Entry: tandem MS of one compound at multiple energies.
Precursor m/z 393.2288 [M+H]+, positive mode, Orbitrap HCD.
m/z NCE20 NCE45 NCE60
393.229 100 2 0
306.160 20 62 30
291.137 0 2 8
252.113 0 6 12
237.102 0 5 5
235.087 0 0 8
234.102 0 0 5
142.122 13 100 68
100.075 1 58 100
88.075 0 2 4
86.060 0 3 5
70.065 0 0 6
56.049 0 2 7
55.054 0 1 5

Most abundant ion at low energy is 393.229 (C23H29N4O2+); at high energy it is 100.075 (C5H10NO+).
Question: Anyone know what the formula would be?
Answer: C23H28N4O2
Question: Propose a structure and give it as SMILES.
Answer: CCC(CN1CCOCC1)Nc1nc(-c2ccc(OC)cc2)nc2ccccc12
Question: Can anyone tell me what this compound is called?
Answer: 2-(4-METHOXYPHENYL)-N-[1-(MORPHOLIN-4-YL)BUTAN-2-YL]QUINAZOLIN-4-AMINE
